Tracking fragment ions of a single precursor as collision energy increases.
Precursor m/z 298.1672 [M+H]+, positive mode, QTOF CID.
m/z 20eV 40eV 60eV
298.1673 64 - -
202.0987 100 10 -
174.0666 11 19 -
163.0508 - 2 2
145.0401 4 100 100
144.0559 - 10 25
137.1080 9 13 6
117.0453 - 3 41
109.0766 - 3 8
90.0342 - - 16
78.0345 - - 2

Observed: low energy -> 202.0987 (C11H12N3O+) base peak; high energy -> 145.0401 (C8H5N2O+) base peak.
1. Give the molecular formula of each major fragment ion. 202.0987 C11H12N3O+; 174.0666 C9H8N3O+; 145.0401 C8H5N2O+; 144.0559 C8H6N3+; 137.1080 C8H13N2+; 117.0453 C7H5N2+; 90.0342 C6H4N+
2. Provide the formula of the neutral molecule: C16H19N5O
3. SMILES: Cc1cc(C)n(CCCNC(=O)c2cn3ccccc3n2)n1
